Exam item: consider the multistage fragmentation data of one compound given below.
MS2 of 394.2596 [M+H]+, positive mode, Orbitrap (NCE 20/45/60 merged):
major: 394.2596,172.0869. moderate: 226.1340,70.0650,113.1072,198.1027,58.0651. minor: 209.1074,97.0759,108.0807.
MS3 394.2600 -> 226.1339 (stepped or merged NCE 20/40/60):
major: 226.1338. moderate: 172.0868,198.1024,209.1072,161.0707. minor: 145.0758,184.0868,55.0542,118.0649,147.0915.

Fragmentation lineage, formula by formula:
C23H32N5O+ -(C9H16N2O)-> C14H16N3+
- Top-ranked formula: C23H31N5O
- Annotated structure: CN1CCN(CC#CCOC2CCN(c3nc4c(cc3C#N)CCC4)CC2)CC1
